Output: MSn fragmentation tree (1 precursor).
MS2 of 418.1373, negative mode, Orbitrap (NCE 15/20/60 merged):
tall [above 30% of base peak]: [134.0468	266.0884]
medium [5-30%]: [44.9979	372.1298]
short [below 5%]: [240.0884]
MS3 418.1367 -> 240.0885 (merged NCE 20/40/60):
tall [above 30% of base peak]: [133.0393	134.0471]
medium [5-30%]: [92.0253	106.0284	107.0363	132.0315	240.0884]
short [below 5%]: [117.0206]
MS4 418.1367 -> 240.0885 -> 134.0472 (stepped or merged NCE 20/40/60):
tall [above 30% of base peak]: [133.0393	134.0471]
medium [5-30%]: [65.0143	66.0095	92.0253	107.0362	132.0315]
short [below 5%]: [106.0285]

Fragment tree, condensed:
C18H20N5O7- -(C6H10O6)-> C12H10N5O- -(C7H6O)-> C5H4N5-
1. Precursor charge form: [M+HCOO]-
2. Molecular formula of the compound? C17H19N5O5
3. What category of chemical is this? Nucleosides, nucleotides, and analogues > Purine nucleosides
4. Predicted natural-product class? Carbohydrates > Nucleosides > Purine nucleos(t)ides
5. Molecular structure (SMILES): N(Cc1ccc(O)cc1)c1ncnc2c1ncn2C1OC(CO)C(O)C1O
6. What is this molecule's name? N6-(4-Hydroxybenzyl)-adenosine
